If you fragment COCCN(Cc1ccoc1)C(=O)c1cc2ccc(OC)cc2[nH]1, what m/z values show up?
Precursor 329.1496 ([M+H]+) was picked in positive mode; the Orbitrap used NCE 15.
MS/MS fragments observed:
s [>30%]: 228.1021
m [5-30%]: 81.0335 [C5H5O+] 174.0553 [C10H8NO2+] 254.0814 [C15H12NO3+] 160.0759 329.1493 [C18H21N2O4+]
w [<5%]: 102.0550 [C4H8NO2+] 213.0787 [C13H11NO2+] 156.1019 [C8H14NO2+]
